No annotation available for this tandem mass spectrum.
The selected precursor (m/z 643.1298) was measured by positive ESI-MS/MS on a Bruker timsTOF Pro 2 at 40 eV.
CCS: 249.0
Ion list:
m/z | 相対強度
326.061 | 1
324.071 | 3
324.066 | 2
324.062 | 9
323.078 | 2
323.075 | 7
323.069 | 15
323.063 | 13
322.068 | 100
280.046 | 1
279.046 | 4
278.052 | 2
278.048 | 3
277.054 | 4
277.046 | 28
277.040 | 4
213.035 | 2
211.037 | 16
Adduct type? [2M+H]+
What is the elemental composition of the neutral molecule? C14H15N3O2S2
Can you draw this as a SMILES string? C1CC(=O)NC1C(=O)Nc1nc(-c2ccc(C)s2)c(C)s1
